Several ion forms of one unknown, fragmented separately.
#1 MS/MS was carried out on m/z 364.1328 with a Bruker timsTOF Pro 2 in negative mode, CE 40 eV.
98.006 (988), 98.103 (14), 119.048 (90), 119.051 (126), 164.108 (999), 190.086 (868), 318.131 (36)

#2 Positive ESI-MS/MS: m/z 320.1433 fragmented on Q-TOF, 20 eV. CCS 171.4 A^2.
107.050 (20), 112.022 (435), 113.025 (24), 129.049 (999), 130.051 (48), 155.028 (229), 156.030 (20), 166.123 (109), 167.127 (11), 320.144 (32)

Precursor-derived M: 319.1346 from 364.1328 as [M+HCOO]-, 319.1360 from 320.1433 as [M+H]+.
{"formula": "C16H21N3O2S", "fragments": "from the [M+H]+ precursor, 166.123 C10H16NO+, 155.028 C6H7N2OS+, 129.049 C5H9N2S+, 112.022 C5H6NS+", "smiles": "Cc1csc(CNC(=O)NC(C)CCc2ccc(O)cc2)n1"}
